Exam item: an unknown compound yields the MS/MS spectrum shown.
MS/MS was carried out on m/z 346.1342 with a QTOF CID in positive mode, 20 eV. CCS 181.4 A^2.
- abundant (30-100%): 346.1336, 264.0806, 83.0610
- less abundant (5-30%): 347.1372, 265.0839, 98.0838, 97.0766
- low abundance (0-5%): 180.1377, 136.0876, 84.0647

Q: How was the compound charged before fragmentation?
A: [M+H]+
Q: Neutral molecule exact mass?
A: 345.1259
Q: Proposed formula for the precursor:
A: C16H20N5O2S+
Q: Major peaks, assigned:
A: 264.0806 C12H14N3O2S+; 97.0766 C5H9N2+; 83.0610 C4H7N2+
Q: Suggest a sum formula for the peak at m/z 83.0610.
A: C4H7N2+
Q: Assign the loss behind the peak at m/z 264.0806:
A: C4H6N2
Q: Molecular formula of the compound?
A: C16H19N5O2S
Q: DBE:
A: 10
Q: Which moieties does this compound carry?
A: tertiary amine; nitrile; sulfonamide; benzene ring; piperazine; imidazole
Q: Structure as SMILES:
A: n1ccn(C)c1C1CN(S(=O)(=O)c2cccc(C#N)c2)CCN1C
